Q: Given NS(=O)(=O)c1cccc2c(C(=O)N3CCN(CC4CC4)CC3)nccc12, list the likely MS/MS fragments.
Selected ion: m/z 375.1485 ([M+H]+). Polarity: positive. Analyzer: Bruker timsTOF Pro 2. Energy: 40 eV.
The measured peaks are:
<mz_values>98.097 161.018 162.004 207.023 225.034 234.034 235.026 261.070 274.065 278.060 303.092 304.078 321.103 332.107 375.149</mz_values>
<intensity_values>0.04 0.04 0.04 0.49 0.02 0.25 0.06 0.04 0.09 1.00 0.11 0.11 0.15 0.03 0.03</intensity_values>
<label>"C6H12N+" "C8H5N2S+" "" "" "" "" "" "C13H13N2O2S+" "C13H12N3O2S+" "C12H12N3O3S+" "C14H15N4O2S+" "C14H14N3O3S+" "C14H17N4O3S+" "C16H18N3O3S+" "C18H23N4O3S+"</label>
CCS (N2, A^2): 190.4
